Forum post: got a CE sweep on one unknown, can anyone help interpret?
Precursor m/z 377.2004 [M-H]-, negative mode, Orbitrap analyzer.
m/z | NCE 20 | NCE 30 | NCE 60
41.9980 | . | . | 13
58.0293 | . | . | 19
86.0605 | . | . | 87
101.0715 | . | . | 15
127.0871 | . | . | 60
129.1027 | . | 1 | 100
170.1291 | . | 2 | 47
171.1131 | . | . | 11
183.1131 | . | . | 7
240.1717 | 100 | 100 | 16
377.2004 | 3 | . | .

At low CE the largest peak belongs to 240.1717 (C12H22N3O2-); by high CE, 129.1027 (C6H13N2O-) is largest.
Formula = C19H27FN4O3
Smiles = CC(C)C(=O)NCCNC(=O)C1CCCN(C(=O)Nc2ccccc2F)C1
